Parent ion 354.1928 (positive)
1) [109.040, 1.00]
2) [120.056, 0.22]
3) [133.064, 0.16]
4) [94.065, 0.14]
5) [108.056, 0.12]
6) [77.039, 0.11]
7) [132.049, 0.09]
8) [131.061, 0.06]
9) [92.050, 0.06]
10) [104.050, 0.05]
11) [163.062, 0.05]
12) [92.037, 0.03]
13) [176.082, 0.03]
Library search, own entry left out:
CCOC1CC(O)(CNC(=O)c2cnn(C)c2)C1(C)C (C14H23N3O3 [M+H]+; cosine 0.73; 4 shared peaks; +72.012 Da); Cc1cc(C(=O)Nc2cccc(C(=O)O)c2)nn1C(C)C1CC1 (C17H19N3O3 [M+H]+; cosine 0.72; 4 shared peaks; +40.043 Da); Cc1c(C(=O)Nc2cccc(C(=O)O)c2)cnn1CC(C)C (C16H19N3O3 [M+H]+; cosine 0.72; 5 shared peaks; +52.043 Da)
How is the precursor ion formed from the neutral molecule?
[M+H]+
Monoisotopic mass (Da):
353.1852
Which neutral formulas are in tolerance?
C19H23N5O2 (+1.0 ppm), C16H29F2NO3S (+5.4 ppm), C12H28FN7S2 (+6.7 ppm), C14H29FN3O4P (-6.9 ppm), C16H33ClNO3P (-8.9 ppm); 34 CHNOPSFCl formulas within 10 ppm
Top-ranked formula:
C19H23N5O2
What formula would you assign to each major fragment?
163.062 C7H7N4O+, 104.050 C7H6N+, 94.065 C6H8N+, 92.050 C6H6N+, 77.039 C6H5+
Characteristic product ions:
77.039 = phenyl
Structure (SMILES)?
CCC(CC)n1nc(C)cc1-c1nc(CC(=O)Nc2ccccc2)no1
Instrument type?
Bruker timsTOF Pro 2
Which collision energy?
60 eV
CCS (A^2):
192.7
